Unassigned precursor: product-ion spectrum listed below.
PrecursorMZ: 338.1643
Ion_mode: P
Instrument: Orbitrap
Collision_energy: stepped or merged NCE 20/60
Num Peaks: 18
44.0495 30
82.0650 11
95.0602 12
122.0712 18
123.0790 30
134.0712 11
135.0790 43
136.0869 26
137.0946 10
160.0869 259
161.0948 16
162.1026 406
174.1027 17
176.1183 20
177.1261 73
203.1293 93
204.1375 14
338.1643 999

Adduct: [M+H]+
Neutral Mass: 337.1572
Fragments: 203.1293 C11H15N4+; 177.1261 C10H15N3+; 162.1026 C9H12N3+; 160.0869 C9H10N3+; 135.0790 C7H9N3+
Formula: C15H23N5O2S
Smiles: Cc1cc(N2CC3CN(S(=O)(=O)N4CCCC4)CC3C2)ncn1
